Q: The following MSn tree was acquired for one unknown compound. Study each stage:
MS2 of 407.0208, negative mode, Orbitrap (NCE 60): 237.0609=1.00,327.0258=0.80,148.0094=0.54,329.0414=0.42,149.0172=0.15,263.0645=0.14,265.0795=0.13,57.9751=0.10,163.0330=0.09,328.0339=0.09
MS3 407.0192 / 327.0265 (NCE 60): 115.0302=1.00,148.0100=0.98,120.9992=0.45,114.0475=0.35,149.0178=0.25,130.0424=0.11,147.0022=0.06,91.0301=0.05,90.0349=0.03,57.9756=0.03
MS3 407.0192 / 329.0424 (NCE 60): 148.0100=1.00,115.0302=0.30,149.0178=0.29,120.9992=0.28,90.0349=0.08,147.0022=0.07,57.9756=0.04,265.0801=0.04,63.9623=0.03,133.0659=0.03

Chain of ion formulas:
C17H15N2O4S3-, minus CH4O2S gives C16H11N2O2S2-
C17H15N2O4S3-, minus CH2O2S gives C16H13N2O2S2-
1. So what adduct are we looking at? [M-H]-
2. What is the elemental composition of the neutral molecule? C17H16N2O4S3
3. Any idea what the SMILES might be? CS(=O)(=O)c1nc2ccc(NS(=O)(=O)c3ccc4c(c3)CCC4)cc2s1
